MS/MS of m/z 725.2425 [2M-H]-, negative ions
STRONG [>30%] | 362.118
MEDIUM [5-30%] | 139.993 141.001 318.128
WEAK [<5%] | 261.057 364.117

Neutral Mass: 363.1253
Formula: C17H21N3O4S
Fragments: 362.118 C17H20N3O4S-, 141.001 C6H5O2S-
Smiles: CCC(C)n1ncc(NS(=O)(=O)c2ccc(C(=O)O)cc2)c1C1CC1
Instrument: Bruker timsTOF Pro 2
Collision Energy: 20/40/60 eV combined
Ccs: 267.2
